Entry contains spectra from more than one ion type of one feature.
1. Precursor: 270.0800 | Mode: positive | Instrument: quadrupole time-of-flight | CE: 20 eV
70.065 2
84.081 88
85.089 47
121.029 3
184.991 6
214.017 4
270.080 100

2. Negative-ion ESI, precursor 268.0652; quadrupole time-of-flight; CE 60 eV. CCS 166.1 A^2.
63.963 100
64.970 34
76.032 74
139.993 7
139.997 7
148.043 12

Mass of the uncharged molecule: 269.0727 from 270.0800 as [M+H]+, 269.0725 from 268.0652 as [M-H]-.
FORMULA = C12H15NO4S
FRAGMENTS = from the [M+H]+ precursor, 214.017 C8H8NO4S+, 184.991 C7H5O4S+, 85.089 C5H11N+, 84.081 C5H10N+
SMILES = O=C(O)c1ccc(S(=O)(=O)N2CCCCC2)cc1
